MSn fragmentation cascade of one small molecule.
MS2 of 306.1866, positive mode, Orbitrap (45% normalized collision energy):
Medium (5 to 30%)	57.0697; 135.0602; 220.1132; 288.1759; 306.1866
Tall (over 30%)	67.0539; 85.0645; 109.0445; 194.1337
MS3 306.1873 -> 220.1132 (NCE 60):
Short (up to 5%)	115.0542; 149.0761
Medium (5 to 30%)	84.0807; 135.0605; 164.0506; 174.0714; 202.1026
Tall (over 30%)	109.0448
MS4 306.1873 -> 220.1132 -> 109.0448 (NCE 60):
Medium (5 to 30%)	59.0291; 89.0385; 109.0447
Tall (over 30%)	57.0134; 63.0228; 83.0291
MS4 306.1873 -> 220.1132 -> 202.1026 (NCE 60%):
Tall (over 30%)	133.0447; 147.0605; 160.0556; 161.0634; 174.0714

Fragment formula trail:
C18H25FNO2+ -(C5H10O)-> C13H15FNO+ -(C6H9NO)-> C7H6F+
C18H25FNO2+ -(C5H10O)-> C13H15FNO+ -(H2O)-> C13H13FN+
{"adduct": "[M+H]+", "formula": "C18H24FNO2", "smiles": "O=C(C1CCOCC1)N1CCCCC(c2ccc(F)cc2)C1"}
